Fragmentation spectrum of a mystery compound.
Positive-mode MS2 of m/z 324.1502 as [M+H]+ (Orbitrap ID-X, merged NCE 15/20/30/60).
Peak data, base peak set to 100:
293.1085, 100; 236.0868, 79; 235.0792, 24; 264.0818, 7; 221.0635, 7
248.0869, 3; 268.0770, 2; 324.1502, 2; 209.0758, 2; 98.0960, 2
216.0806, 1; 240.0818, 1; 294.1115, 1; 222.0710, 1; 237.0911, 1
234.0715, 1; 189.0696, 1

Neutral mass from [M+H]+: 324.1502 - 1.0073 = 323.1429 Da.
Note: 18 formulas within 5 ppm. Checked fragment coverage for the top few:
C9H16F3N9O -0.2 ppm, 98%
C11H19F6N3O -1.0 ppm, 98%
C19H18FN3O -1.4 ppm, 98%
Coverage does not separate C19H18FN3O from C9H16F3N9O; the formula is C19H18FN3O (-1.4 ppm, RDBE 12).
Top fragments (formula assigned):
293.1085 C18H14FN2O+, loss of methylamine (CH5N)
264.0818 C17H11FNO+, loss of C2H8N2
248.0869 C17H11FN+, loss of C2H8N2O
236.0868 C16H11FN+, loss of C3H8N2O
235.0792 C16H10FN+, loss of C3H9N2O
221.0635 C15H8FN+, loss of C4H11N2O
Here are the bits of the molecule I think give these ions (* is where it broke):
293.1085 *Cc1ccc(-c2[nH]c3cc(F)cc4c3c2CCNC4=O)cc1
These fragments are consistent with Rucaparib, C19H18FN3O (CNCc1ccc(-c2[nH]c3cc(F)cc4c3c2CCNC4=O)cc1).
Class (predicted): Indoles
